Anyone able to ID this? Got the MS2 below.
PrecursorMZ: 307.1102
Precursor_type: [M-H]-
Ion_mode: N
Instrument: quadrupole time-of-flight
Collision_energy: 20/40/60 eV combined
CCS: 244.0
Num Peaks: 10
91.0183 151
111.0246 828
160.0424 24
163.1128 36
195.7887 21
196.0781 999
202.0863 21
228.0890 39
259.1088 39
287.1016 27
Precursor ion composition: C15H16FN2O4-. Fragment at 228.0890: C13H12N2O2-. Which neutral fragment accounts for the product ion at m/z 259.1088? CHFO. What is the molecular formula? C15H17FN2O4. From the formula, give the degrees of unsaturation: 8. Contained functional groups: amide; imide; phenol; benzene ring; aryl fluoride. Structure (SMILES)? CCCN(C(=O)c1c(O)cccc1F)C1CC(=O)N(C)C1=O.
